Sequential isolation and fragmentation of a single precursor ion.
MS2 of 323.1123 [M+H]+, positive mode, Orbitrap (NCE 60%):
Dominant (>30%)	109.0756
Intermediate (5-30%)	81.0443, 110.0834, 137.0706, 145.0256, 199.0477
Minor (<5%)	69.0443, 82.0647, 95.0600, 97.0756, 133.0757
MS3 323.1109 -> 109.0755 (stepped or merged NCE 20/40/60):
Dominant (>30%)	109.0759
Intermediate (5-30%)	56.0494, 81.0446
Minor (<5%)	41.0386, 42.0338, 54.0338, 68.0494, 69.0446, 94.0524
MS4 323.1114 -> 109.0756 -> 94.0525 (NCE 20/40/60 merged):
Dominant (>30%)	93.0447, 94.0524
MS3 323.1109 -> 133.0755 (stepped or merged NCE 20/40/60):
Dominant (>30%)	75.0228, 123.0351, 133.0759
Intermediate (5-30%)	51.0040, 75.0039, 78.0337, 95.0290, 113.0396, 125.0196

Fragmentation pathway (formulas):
C15H14F3N4O+ -(C9H5F3N2O)-> C6H9N2+ -(CH3)-> C5H6N2+
C15H14F3N4O+ -(C7H5F3N2O)-> C8H9N2+
Formula	C15H13F3N4O
Smiles	CCc1nccn1Cc1nc(-c2cccc(C(F)(F)F)c2)no1
Name	5-[(2-ethyl-1H-imidazol-1-yl)methyl]-3-[3-(trifluoromethyl)phenyl]-1,2,4-oxadiazole
